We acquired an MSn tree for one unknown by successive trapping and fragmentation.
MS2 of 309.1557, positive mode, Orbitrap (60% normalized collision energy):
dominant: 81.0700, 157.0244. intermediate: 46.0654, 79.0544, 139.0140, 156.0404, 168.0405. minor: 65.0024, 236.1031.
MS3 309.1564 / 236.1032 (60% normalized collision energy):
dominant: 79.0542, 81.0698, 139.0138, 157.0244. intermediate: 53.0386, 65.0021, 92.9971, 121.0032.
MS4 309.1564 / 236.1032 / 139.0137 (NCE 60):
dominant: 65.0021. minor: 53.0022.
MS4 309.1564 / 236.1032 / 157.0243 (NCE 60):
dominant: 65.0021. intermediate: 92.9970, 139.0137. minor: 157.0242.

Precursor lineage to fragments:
C14H21N4O4+, minus C3H7NO gives C11H14N3O3+, minus C6H11N gives C5H3N2O3+
adduct: [M+H]+
formula: C14H20N4O4
smiles: CN(C)C(=O)C1(CNC(=O)c2cc(C(=O)O)[nH]n2)CCCC1
